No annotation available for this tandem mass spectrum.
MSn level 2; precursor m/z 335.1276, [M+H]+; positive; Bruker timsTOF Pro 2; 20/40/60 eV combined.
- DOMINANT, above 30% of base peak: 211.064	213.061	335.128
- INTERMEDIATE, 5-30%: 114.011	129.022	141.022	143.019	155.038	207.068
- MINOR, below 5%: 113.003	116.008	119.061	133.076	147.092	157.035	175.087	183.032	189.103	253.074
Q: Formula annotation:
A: C16H19ClN4O2
Q: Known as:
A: 1-(3-chloropyridin-4-yl)-3-[(3-cyclopropyl-1,2,4-oxadiazol-5-yl)methyl]piperidin-3-ol
Q: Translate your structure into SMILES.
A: C1CCC(O)(Cc2nc(C3CC3)no2)CN1c1ccncc1Cl
